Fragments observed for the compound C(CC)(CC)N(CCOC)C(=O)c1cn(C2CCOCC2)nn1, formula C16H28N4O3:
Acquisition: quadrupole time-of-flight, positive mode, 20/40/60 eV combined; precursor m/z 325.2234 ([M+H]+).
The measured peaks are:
Peak m/z;INTENSITY;Annotation
255.146;1.00;C11H19N4O3+
223.120;0.52;C10H15N4O2+
111.056;0.14;
325.224;0.14;C16H29N4O3+
282.194;0.07;
212.117;0.06;
139.062;0.06;C5H7N4O+
85.065;0.06;C5H9O+
152.071;0.04;
76.076;0.04;C3H10NO+
293.197;0.03;C15H25N4O2+
237.135;0.03;C11H17N4O2+
